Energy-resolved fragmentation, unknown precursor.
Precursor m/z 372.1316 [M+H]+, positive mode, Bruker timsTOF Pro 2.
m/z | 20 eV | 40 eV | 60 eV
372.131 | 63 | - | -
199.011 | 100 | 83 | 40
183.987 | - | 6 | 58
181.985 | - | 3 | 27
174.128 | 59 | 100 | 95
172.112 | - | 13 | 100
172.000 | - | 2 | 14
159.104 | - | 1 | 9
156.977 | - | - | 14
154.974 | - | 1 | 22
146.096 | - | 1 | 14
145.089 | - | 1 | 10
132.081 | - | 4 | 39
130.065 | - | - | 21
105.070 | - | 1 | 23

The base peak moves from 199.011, C6H7N4S2+, at the lowest energy to 172.112, C12H14N+, at the highest.
Q: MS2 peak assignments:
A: 199.011 C6H7N4S2+; 183.987 C5H4N4S2+; 181.985 C6H4N3S2+; 174.128 C12H16N+; 172.112 C12H14N+; 146.096 C10H12N+; 145.089 C10H11N+; 132.081 C9H10N+
Q: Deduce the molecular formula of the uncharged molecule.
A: C18H21N5S2
Q: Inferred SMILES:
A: CSc1nc2ncnc(NC(C)c3cccc(N4CCCC4)c3)c2s1
